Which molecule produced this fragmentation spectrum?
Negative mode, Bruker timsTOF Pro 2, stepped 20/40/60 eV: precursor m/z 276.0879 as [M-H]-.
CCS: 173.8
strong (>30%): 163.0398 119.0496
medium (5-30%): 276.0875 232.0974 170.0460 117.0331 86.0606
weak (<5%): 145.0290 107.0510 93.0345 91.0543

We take [M-H]-, so the intact neutral weighs 276.0879 + 1.0073 = 277.0952 Da.
Candidates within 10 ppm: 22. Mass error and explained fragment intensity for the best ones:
C14H15NO5 +0.6 ppm, 100%
C8H16N5O4P +4.3 ppm, 100%
C12H12FN5O2 -8.4 ppm, 100%
Coverage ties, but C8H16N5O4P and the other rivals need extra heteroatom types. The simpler C14H15NO5 is right (+0.6 ppm; RDBE 8).
Sub-formulas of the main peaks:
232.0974 C13H14NO3-, loss of carbon dioxide (CO2)
170.0460 C7H8NO4-, loss of C7H6O
119.0496 C8H7O-, loss of C6H7NO4
117.0331 C8H5O-, loss of C6H9NO4
86.0606 C4H8NO-, loss of C10H6O4
Observed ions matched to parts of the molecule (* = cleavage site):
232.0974 *C1COCCN1C(=O)C1Cc2ccccc2O1
170.0460 *C(*)C(=O)N1CCOCC1C(=O)O
119.0496 *C1Cc2ccccc2O1
117.0331 *C1Cc2ccccc2O1
Result: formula C14H15NO5, SMILES O=C(O)C1COCCN1C(=O)C1Cc2ccccc2O1
